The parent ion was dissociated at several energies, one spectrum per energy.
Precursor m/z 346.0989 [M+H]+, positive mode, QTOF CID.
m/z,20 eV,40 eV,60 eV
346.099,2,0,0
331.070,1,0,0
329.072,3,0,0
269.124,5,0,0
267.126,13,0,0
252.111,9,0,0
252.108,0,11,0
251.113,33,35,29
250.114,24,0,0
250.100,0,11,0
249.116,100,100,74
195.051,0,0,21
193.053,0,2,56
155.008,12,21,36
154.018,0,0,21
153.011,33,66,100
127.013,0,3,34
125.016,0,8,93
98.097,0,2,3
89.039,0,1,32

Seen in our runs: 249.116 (C14H18ClN2+) tops the low-energy scan, 153.011 (C8H6ClO+) tops the high-energy scan.
Question: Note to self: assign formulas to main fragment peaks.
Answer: 267.126 C14H20ClN2O+, 250.100 C14H17ClNO+, 249.116 C14H18ClN2+, 193.053 C10H10ClN2+, 153.011 C8H6ClO+, 125.016 C7H6Cl+, 89.039 C7H5+
Question: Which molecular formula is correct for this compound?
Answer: C14H20ClN3O3S
Question: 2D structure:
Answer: Cc1ccc(C(=O)N2CCCCC2CNS(N)(=O)=O)c(Cl)c1
